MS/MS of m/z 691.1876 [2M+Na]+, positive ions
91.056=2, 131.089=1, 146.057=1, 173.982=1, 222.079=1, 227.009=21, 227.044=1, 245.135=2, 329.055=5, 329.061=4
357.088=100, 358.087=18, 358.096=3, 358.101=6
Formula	C16H18N2O4S
Fragments	227.009 C6H8N2NaO4S+
Name	5-(methylsulfamoyl)-N-(1-phenylcyclobutyl)furan-2-carboxamide
Smiles	CNS(=O)(=O)c1ccc(C(=O)NC2(c3ccccc3)CCC2)o1
Instrument	Bruker timsTOF Pro 2
Collision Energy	60 eV
Ccs	244.0
